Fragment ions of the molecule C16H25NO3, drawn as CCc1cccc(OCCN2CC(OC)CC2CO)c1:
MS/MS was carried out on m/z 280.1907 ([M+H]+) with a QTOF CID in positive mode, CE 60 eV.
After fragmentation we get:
68.050 13, 77.039 100, 79.055 33, 80.050 19, 82.067 22, 91.055 53, 96.081 24, 100.077 19, 103.055 66, 105.070 16, 110.097 15, 121.065 14
